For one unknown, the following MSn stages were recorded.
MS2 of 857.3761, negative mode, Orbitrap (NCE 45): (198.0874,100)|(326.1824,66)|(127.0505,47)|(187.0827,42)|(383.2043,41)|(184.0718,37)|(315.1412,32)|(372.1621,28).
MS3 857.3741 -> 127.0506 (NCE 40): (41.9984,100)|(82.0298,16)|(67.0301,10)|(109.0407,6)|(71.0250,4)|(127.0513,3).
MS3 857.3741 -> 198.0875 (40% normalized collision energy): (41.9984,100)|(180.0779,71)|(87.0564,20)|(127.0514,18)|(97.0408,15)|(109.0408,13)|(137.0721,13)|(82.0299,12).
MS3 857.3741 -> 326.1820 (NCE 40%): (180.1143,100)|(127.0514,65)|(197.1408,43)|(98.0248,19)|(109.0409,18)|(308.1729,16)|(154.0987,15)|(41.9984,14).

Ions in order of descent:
C33H53N12O15- -(C28H46N10O13)-> C5H7N2O2-
C33H53N12O15- -(C25H41N9O12)-> C8H12N3O3-
1. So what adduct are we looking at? [M-H]-
2. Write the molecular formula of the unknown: C33H54N12O15
3. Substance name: Nonathymulin
4. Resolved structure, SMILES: CC(NC(=O)C1CCC(=O)N1)C(=O)NC(CCCCN)C(=O)NC(CO)C(=O)NC(CCC(N)=O)C(=O)NCC(=O)NCC(=O)NC(CO)C(=O)NC(CC(N)=O)C(=O)O
